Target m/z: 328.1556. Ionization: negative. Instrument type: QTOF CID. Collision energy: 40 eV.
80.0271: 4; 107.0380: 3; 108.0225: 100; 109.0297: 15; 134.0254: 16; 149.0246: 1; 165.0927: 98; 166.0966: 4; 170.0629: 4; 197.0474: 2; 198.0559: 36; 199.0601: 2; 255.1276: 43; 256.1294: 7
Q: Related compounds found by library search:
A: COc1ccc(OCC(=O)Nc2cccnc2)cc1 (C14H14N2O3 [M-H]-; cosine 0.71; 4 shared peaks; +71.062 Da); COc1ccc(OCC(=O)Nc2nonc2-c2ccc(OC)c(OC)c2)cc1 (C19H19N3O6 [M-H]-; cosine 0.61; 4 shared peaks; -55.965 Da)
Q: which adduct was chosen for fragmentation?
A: [M-H]-
Q: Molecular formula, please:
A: C19H23NO4
Q: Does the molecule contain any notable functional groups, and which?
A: amide, methoxy, benzene ring
Q: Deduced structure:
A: O(CC(C)C)c1cccc(OCC(=O)Nc2ccc(OC)cc2)c1
